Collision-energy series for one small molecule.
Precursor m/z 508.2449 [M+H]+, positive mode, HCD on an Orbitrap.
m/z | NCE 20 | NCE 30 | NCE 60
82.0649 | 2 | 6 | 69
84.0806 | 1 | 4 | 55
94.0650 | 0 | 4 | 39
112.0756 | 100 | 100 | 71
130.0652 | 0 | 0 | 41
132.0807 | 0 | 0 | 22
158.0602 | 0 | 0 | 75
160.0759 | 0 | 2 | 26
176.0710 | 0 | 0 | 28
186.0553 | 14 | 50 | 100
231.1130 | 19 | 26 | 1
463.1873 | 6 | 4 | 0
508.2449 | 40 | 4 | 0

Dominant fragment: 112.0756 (C6H10NO+) at low energy, 186.0553 (C11H8NO2+) at high energy.
Which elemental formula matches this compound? C29H29N7O2. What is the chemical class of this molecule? Anilides. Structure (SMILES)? Cc1cc(NC(=O)c2cccc(NC(=O)C=CCN(C)C)c2)ccc1Nc1nccc(-c2cccnc2)n1. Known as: JNK-IN-8.
